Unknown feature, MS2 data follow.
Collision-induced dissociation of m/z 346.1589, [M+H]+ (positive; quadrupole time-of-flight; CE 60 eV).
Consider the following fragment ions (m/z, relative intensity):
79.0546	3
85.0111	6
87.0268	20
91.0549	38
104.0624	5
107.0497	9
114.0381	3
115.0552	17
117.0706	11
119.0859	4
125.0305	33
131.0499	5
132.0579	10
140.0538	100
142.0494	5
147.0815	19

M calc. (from [M+H]+): 346.1589 - 1.0073 = 345.1516 Da
formula_candidates=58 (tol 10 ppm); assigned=C18H23N3O2S; error=+1.5 ppm; rdbe=9
Major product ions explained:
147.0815 C10H11O+, loss of C8H13N3OS
140.0538 C7H10NS+, loss of C11H14N2O2
125.0305 C6H7NS+, loss of C12H17N2O2
117.0706 C9H9+, loss of C9H15N3O2S
115.0552 C9H7+, loss of C9H17N3O2S
107.0497 C7H7O+, loss of C11H17N3OS
91.0549 C7H7+, loss of C11H17N3O2S; benzyl/tropylium
Each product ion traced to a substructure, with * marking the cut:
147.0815 *C1CCc2c(OC)cccc21
140.0538 *C(C)c1ncc(CC)s1
117.0706 *c1cccc2c1CCC2*
115.0552 *c1cccc2c1CCC2*
Best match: CCc1cnc(C(C)NC(=O)NC2CCc3c(OC)cccc32)s1 [C18H23N3O2S]
